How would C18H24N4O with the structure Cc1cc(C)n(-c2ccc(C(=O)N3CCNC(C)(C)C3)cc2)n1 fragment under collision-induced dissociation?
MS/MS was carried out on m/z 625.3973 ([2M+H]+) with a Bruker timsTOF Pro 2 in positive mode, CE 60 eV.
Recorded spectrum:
large (over 30%): [199.0865 [C12H11N2O+], 313.2024 [C18H25N4O+]]
small (up to 5%): [242.1263, 270.1607 [C16H20N3O+], 296.1753 [C18H22N3O+]]
CCS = 257.1
